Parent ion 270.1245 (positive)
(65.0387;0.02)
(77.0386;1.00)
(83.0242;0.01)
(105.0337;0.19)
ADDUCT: [M+H]+
FORMULA: C15H15N3O2
FRAGMENTS: 105.0337 C7H5O+, 77.0386 C6H5+
DIAGNOSTIC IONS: 105.0337 = benzoyl; 77.0386 = phenyl
RDBE: 10
GROUPS: amide, benzene ring, pyrrolidine
SMILES: C(=O)(c1ccccc1)N1CC2CC1(c1nc(C)no1)C2
INSTRUMENT: Bruker timsTOF Pro 2
COLLISION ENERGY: 60 eV
CCS: 158.0
